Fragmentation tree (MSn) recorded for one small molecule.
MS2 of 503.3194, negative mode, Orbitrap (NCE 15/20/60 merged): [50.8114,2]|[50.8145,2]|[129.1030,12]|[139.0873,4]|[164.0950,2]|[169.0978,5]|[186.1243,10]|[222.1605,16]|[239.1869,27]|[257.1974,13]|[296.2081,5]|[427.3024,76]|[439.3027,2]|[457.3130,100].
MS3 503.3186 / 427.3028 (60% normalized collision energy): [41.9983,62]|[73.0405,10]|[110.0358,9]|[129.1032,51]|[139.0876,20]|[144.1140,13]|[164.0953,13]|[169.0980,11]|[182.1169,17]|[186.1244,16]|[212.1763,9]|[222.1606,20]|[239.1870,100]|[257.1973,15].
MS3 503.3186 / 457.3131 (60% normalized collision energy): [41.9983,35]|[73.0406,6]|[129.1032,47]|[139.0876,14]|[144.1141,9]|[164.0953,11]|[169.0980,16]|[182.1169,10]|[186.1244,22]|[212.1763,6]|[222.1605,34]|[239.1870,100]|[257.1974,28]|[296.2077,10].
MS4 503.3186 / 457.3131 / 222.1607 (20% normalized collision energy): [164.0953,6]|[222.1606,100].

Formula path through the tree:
C22H43N6O7-, minus C2H4O3 gives C20H39N6O4-
C22H43N6O7-, minus CH2O2 gives C21H41N6O5-, minus C9H21N3O4 gives C12H20N3O-
Question: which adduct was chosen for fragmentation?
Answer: [M+HCOO]-
Question: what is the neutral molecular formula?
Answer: C21H42N6O5
Question: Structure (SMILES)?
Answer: CC(C)CC(N)C(=O)NC(CO)C(=O)NC(CCCCN)C(=O)NC(CC(C)C)C(N)=O
Question: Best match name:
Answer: LSKL, Inhibitor of Thrombospondin (TSP-1)
